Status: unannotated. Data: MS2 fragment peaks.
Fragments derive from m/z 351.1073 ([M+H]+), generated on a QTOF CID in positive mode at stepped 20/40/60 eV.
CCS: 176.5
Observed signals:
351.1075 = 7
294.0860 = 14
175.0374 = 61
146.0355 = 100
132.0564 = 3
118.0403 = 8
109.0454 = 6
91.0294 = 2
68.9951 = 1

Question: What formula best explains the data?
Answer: C16H13F3N4O2
Question: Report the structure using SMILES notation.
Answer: CN(Cc1ccc(OC(F)(F)F)cc1)C(=O)c1cnn2cccnc12
